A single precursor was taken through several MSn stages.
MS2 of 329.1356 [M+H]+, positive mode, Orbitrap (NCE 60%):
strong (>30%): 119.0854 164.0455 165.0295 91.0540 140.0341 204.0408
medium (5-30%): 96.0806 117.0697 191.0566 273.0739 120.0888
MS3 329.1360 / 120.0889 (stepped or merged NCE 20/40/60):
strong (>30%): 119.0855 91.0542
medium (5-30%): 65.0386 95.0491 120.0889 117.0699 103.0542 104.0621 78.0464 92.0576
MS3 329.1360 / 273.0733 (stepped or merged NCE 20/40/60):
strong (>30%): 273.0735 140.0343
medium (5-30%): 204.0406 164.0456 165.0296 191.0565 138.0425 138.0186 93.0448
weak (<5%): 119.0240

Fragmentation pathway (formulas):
C15H17N6O3+, minus C4H8 gives C11H9N6O3+
Question: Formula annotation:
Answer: C15H16N6O3
Question: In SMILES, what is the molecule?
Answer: CC(C)(C)OC(=O)c1ccc(-n2[nH]cc(-n3ccnn3)c2=O)nc1
Question: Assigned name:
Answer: IOX4
